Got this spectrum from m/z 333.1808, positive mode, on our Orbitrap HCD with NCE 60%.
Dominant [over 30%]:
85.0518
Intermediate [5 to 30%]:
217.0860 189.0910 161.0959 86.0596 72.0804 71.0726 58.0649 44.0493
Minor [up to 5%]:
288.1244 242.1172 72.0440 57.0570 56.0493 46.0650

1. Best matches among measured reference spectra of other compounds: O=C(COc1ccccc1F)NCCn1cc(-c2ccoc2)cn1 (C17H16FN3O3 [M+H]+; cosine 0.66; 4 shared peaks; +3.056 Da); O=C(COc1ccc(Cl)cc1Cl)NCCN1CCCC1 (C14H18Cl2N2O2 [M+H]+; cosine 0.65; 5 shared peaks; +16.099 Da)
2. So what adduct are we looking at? [M+H]+
3. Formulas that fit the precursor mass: C18H24N2O4 (-0.3 ppm), C10H26ClFN6O3 (-1.1 ppm), C18H30ClFS (-1.7 ppm), C13H27F3N2O2S (-3.0 ppm), C11H21F5N6 (-3.8 ppm); 18 CHNOPSFCl formulas within 5 ppm
4. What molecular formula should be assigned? C18H24N2O4
5. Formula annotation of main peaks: 217.0860 C13H13O3+, 189.0910 C12H13O2+, 86.0596 C4H8NO+, 85.0518 C4H7NO+, 72.0804 C4H10N+, 71.0726 C4H9N+, 58.0649 C3H8N+, 44.0493 C2H6N+
6. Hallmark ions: 58.0649 = dimethyliminium
7. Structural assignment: Cc1c(C)c2ccc(OCC(=O)NCCN(C)C)c(C)c2oc1=O
